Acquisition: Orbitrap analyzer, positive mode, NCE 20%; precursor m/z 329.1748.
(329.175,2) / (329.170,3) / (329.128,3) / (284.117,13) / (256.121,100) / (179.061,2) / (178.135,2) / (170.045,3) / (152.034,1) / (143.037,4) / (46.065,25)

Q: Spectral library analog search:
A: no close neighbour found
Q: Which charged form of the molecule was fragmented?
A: [M+H]+
Q: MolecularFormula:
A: C15H25ClN4O2
Q: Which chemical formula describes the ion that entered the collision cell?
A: C15H26ClN4O2+
Q: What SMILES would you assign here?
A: Cc1nn(CC(=O)NC(CC(C)C)C(=O)N(C)C)c(C)c1Cl
